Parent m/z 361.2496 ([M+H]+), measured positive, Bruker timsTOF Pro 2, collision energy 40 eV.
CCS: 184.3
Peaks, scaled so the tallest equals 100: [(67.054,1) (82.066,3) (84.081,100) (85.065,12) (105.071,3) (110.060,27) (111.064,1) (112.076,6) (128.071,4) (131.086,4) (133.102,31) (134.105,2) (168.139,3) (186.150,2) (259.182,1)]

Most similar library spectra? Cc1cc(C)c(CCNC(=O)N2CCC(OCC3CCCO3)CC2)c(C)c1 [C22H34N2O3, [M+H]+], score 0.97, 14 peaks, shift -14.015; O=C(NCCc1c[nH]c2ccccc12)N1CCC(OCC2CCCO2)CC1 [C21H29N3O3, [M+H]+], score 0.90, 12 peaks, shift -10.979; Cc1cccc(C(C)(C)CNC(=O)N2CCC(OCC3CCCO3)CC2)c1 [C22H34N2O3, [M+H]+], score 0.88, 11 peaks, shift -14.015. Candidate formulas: C21H32N2O3 (+2.9 ppm), C11H30F2N8O3 (+4.0 ppm), C16H32F4N2O2 (+6.5 ppm), C16H30F2N6O (-7.2 ppm); 20 CHNOPSFCl formulas within 10 ppm. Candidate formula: C21H32N2O3. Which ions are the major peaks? 133.102 C10H13+; 110.060 C6H8NO+; 84.081 C5H10N+. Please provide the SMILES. Cc1cccc(C)c1CCNC(=O)N1CCC(OCC2CCCO2)CC1.
